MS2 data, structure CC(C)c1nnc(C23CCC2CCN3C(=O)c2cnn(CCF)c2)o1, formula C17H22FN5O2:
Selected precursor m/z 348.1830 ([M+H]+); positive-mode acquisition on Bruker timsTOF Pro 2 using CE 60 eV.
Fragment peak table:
{"ms2": [[95.025,1.000],[121.040,0.026],[141.047,0.829]]}
